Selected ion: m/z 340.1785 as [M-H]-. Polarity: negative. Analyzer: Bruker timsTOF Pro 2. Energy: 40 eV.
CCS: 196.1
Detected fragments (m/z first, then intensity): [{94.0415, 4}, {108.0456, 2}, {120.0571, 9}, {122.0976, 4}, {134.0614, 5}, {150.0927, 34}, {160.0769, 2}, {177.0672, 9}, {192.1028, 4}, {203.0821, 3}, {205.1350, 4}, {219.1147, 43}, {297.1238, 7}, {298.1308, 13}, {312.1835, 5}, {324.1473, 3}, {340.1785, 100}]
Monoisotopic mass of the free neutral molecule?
341.1852
Elemental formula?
C18H23N5O2
Which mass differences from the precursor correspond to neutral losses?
C3H6 (propene) to 298.1308
Output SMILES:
CC(C)Cc1cc(C(=O)N2CCN(c3ncccn3)CC2)cc(O)n1
